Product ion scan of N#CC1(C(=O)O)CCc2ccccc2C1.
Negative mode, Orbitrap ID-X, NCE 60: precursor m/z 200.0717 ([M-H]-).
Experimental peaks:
| 52.019 | 20 |
| 152.050 | 100 |
| 154.066 | 43 |
